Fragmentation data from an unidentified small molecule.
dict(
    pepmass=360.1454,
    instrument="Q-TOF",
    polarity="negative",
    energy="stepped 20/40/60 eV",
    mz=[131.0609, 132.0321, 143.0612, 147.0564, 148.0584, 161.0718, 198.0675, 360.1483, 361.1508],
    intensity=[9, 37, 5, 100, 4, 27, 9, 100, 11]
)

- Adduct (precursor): [M-H]-
- Which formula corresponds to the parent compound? C20H19N5O2
- Putative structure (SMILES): c1ccc(CNC(=O)Cn2c(=O)n(C)c3ccccc32)c(-n2ccnc2)c1
